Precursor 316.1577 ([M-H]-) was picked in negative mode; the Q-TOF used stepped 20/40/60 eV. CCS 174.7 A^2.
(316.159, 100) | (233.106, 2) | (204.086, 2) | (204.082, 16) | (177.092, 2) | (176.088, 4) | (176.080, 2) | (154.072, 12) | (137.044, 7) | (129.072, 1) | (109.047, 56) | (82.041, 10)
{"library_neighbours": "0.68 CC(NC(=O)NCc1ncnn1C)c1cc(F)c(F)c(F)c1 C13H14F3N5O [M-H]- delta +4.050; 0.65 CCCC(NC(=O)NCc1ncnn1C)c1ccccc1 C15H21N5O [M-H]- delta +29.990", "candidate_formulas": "C16H20FN5O (-0.7 ppm), C18H24ClN3 (-2.8 ppm), C15H25ClFN3O (-6.4 ppm), C9H25FN5O4P (+6.8 ppm), C10H22F3N5O3 (-7.9 ppm); 25 CHNOPSFCl formulas within 10 ppm", "formula": "C16H20FN5O", "groups": "urea; benzene ring; aryl fluoride", "smiles": "CC1CCc2c(F)cccc2C1NC(=O)NCc1ncnn1C"}
